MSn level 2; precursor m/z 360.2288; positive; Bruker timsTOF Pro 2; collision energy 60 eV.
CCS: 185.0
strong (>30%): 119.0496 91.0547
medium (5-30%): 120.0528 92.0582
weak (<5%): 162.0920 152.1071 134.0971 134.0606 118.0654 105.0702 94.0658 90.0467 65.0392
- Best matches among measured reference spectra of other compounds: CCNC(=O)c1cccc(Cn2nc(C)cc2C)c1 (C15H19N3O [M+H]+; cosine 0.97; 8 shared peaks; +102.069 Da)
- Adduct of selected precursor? [M+H]+
- Molecular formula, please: C20H29N3O3
- Major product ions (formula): 119.0496 C8H7O+, 91.0547 C7H7+
- Functional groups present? amide, tertiary amine, benzene ring, piperidine
- Structure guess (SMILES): CN(C)C(=O)c1cccc(CN2CCC(C3OCCC3C(N)=O)CC2)c1
